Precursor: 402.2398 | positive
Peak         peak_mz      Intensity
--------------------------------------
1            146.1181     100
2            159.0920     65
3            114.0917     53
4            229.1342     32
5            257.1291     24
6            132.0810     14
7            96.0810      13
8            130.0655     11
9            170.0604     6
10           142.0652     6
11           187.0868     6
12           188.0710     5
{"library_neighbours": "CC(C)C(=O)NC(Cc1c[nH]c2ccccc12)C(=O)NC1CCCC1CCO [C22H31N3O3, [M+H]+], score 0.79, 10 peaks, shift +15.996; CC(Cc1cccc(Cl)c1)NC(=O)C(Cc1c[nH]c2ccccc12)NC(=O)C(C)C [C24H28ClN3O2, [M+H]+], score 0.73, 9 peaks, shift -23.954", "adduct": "[M+H]+", "formula": "C22H31N3O4", "fragments": "159.0920 C10H11N2+, 146.1181 C7H16NO2+, 114.0917 C6H12NO+", "diagnostic_ions": "159.0920 = tryptophan immonium; 130.0655 = indolylmethyl (quinolinium)", "smiles": "COC1(CO)CCN(C(=O)C(Cc2c[nH]c3ccccc23)NC(=O)C(C)C)CC1", "instrument": "Bruker timsTOF Pro 2", "collision_energy": "20/40/60 eV combined", "ccs": "195.7"}
